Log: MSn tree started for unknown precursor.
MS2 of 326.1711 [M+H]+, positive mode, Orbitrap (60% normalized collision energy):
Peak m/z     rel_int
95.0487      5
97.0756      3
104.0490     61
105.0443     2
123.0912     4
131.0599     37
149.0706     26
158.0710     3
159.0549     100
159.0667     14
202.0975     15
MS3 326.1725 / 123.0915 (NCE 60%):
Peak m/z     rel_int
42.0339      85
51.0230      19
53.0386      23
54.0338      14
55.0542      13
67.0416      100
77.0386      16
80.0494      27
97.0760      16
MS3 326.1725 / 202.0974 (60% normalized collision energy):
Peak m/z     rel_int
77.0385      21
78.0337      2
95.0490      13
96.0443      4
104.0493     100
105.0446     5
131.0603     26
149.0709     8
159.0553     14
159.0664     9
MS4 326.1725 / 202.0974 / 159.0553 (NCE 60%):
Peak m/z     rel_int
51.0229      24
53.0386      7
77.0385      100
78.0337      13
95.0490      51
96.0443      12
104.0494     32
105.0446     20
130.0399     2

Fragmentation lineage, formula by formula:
C16H20N7O+, minus C9H9N5O gives C7H11N2+
1. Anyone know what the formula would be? C16H19N7O
2. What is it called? EiM08-40251
3. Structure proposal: Cc1cc(C)n(CCNC(=O)c2ccc(C)c(-n3cnnn3)c2)n1
